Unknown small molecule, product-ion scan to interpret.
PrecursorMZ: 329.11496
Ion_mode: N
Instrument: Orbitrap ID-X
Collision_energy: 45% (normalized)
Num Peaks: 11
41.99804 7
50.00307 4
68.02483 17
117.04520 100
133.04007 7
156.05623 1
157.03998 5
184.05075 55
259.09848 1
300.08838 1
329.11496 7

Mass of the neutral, [M-H]- basis: 329.11496 + 1.0073 = 330.1222 Da
With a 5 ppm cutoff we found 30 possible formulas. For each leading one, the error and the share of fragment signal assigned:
C10H18N8O3S -0.1 ppm, 100%
C13H14F4N6 +1.9 ppm, 97%
C18H14N6O -2.0 ppm, 100%
C10H16ClFN10 -2.9 ppm, 96%
C15H23FN2OS2 -4.1 ppm, 91%
Tie-break: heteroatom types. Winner C18H14N6O (-2.0 ppm, RDBE 15); runner-up C10H18N8O3S needs more element kinds.
Explained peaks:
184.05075 C10H6N3O-, loss of C8H7N3
157.03998 C9H5N2O-, loss of C9H8N4
68.02483 C2H2N3-, loss of C16H11N3O
50.00307 C3N-, loss of C15H13N5O
41.99804 CNO-, loss of C17H13N5; cyanate
Substructures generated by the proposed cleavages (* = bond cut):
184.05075 *C(=O)Nc1ccc(-n2ccnc2)cc1
68.02483 *n1cnnc1
With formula C18H14N6O, the structure that explains the spectrum is c1cncn1-c1ccc(NC(=O)c2ccc(-n3cnnc3)cc2)cc1.
